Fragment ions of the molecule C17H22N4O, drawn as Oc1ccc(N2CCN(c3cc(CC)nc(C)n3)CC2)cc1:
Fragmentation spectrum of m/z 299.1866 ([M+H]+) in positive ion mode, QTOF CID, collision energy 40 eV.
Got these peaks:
M/Z	rel_int
106.0658	0.085
123.0923	0.406
134.0605	0.071
137.1080	0.190
150.1030	0.103
164.1188	1.000
166.1342	0.135
299.1875	0.724
CCS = 180.4
